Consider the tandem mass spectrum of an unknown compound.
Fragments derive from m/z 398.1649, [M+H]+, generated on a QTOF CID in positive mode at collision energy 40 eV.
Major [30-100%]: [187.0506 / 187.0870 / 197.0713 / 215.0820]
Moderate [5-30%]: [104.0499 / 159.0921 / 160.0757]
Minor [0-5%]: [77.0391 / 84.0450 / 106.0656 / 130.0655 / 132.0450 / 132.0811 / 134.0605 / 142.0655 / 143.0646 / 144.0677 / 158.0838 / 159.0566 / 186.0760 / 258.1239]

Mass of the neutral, [M+H]+ basis: 398.1649 - 1.0073 = 397.1576 Da
We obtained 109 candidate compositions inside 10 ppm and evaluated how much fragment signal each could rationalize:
C20H23N5O2S +1.0 ppm, 100%
C15H18F3N9O -2.6 ppm, 100%
C15H24ClN9S +3.1 ppm, 100%
C17H21F2N5O4 +3.7 ppm, 100%
While C20H23N5O2S and C15H18F3N9O explain an equal share of the peaks, the assignment goes to C20H23N5O2S (+1.0 ppm, RDBE 12).
Key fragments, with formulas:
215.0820 C12H11N2O2+, loss of C8H13N3S
197.0713 C12H9N2O+, loss of C8H15N3OS
187.0870 C11H11N2O+, loss of C9H13N3OS
187.0506 C10H7N2O2+, loss of C10H17N3S
159.0921 C10H11N2+, loss of C10H13N3O2S
So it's CCOc1cn(-c2ccccc2)nc1C(=O)N1CCN(c2nc(C)cs2)CC1, which fits C20H23N5O2S.
